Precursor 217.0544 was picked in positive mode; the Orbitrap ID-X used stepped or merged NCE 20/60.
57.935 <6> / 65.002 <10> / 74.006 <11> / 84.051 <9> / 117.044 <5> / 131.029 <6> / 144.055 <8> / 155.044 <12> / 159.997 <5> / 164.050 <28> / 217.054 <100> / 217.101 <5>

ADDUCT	[M+H-H2O]+
CANDIDATE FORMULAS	C10H16ClO2P (+0.2 ppm), C11H16Cl2O (-0.6 ppm), C10H10N4OS (+0.7 ppm), C9H12ClFN2O2 (+2.4 ppm), C8H12FN2O3P (+3.1 ppm); 8 CHNOPSFCl formulas within 5 ppm
FORMULA	C10H10N4OS
PRECURSOR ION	C10H9N4S+
FRAGMENTS	144.055 C8H6N3+
SMILES	CSc1nc(=O)c(-c2ccccc2N)n[nH]1
